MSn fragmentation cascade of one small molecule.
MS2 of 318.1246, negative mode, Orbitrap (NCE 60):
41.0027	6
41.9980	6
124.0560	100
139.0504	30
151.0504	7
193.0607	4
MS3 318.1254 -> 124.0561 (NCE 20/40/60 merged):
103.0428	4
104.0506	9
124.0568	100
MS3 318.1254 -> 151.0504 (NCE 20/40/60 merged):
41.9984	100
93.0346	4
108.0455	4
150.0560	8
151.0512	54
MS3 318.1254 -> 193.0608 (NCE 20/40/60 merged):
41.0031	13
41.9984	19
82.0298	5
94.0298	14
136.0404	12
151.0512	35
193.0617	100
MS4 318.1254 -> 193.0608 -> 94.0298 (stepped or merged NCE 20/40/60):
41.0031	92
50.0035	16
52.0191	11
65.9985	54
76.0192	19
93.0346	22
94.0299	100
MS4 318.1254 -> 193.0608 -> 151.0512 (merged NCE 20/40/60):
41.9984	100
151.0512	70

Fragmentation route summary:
C16H17FN3O3- -(C9H10N2O3)-> C7H7FN-
C16H17FN3O3- -(C9H10FNO)-> C7H7N2O2-
C16H17FN3O3- -(C7H8FN)-> C9H9N2O3- -(C2H2O)-> C7H7N2O2-
In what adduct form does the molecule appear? [M-H]-
Composition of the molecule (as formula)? C16H18FN3O3
Enter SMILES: Cc1ccc(NC(=O)CCc2c(C)[nH]c(=O)n(C)c2=O)cc1F
